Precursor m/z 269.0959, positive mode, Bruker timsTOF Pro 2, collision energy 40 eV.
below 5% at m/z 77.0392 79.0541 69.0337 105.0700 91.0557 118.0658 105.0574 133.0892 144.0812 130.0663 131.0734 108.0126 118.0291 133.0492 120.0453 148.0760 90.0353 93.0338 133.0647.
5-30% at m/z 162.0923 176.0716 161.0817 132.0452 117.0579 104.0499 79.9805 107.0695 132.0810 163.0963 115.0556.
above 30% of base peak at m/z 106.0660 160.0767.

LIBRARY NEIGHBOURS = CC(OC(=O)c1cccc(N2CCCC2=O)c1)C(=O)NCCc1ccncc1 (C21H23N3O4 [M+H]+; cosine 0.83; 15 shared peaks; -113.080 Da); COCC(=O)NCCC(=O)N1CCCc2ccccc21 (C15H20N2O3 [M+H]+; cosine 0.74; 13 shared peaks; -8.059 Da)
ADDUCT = [M+H]+
CANDIDATE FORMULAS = C12H16N2O3S (+1.7 ppm), C10H21O4PS (-4.5 ppm), C13H9FN6 (+5.0 ppm); 28 CHNOPSFCl formulas within 10 ppm
FORMULA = C12H16N2O3S
FRAGMENTS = 162.0923 C10H12NO+, 160.0767 C10H10NO+, 132.0810 C9H10N+, 132.0452 C8H6NO+, 117.0579 C8H7N+, 106.0660 C7H8N+, 104.0499 C7H6N+, 79.9805 H2NO2S+
SMILES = CCNS(=O)(=O)c1ccc(N2CCCC2=O)cc1
